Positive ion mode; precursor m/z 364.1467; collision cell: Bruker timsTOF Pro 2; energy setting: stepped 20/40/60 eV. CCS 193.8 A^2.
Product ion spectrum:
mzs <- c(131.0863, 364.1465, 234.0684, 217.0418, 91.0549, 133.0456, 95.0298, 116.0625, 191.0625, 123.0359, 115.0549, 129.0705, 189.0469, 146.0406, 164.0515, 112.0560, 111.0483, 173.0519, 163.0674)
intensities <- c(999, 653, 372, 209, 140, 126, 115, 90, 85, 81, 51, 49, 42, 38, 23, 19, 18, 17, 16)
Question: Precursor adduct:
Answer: [M+H]+
Question: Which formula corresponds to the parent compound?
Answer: C21H18FN3O2
Question: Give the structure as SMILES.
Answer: Cc1ccc2c(c1)CCC2NC(=O)c1ccc(=O)n(-c2ccc(F)cc2)n1
